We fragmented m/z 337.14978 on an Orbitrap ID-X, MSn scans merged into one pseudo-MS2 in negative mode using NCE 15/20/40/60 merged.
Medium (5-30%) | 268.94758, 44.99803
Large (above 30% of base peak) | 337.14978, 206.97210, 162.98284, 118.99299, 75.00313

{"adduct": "[M+Cl]-", "neutral_mass": "302.1806", "formula": "C15H24F2N2O2", "smiles": "CC(C)NC(=O)C1CCCC(NC(=O)C2C(C)C2(F)F)C1"}
